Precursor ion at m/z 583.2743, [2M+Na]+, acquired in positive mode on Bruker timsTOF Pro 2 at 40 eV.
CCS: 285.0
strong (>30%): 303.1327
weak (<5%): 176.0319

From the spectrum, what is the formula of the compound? C14H20N2O4. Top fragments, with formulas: 303.1327 C14H20N2NaO4+. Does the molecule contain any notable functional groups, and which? carboxylic acid, amide, pyridine. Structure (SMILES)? c1cc(C(=O)NCC(CC)(CC)C(=O)O)c(=O)n(C)c1.
